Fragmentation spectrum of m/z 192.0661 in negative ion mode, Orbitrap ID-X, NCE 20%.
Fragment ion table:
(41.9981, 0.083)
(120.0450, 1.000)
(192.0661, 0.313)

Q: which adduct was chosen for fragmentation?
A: [M-H]-
Q: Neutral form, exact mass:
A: 193.0739
Q: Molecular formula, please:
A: C10H11NO3
Q: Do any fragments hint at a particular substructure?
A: 41.9981 = cyanate
Q: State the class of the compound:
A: Benzenoids > Benzene and substituted derivatives
Q: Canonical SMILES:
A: O=C(O)CCNC(=O)c1ccccc1
Q: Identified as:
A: Betamipron
